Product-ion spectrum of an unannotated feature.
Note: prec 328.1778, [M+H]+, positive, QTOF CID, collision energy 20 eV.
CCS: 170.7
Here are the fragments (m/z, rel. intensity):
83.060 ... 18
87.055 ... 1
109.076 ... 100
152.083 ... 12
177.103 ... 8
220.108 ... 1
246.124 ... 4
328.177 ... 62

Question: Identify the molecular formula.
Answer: C17H21N5O2
Question: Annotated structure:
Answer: CC(NC(=O)NCCOc1ccc(CC#N)cc1)c1cnn(C)c1
